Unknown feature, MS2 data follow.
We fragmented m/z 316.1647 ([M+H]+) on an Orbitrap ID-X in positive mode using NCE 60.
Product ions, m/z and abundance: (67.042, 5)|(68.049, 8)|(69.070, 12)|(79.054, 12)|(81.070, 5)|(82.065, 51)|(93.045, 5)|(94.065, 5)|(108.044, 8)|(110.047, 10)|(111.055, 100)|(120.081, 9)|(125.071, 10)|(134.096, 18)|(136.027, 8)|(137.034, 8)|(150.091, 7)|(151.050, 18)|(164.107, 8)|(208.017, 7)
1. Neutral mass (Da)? 315.1583
2. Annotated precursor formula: C17H22N3O3+
3. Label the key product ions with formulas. 151.050 C7H7N2O2+; 111.055 C5H7N2O+; 82.065 C5H8N+
4. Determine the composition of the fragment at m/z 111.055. C5H7N2O+
5. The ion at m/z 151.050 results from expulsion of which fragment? C10H15NO
6. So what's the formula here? C17H21N3O3
7. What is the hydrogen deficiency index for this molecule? 9
8. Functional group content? amide, methoxy, pyridine
9. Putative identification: EiM08-38832
10. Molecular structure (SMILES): N(C(=O)CC1(n2cccc2)CCOCC1)c1cccnc1OC
